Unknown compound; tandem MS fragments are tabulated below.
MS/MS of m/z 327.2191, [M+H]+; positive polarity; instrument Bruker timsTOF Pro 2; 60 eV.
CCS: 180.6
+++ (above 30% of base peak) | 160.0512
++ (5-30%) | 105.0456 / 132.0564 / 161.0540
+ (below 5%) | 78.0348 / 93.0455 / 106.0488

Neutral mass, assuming [M+H]+: 327.2191 - 1.0073 = 326.2118 Da.
Candidates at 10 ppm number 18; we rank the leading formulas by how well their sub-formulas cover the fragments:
C16H27FN4O2 +0.1 ppm, 95%
C17H31N2O2P -1.5 ppm, 95%
C19H26N4O +3.6 ppm, 95%
Coverage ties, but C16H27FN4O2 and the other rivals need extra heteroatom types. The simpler C19H26N4O is right (+3.6 ppm; RDBE 9).
MS2 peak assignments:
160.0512 C8H6N3O+, loss of C11H21N
132.0564 C7H6N3+, loss of C12H21NO
78.0348 C5H4N+, loss of C14H23N3O
Give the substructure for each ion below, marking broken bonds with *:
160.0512 *C(=O)c1cnn2ccc(C)nc12
132.0564 *c1cnn2ccc(C)nc12
Result: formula C19H26N4O, SMILES Cc1ccn2ncc(C(=O)N3CCCC4(CCCCC4)CC3)c2n1
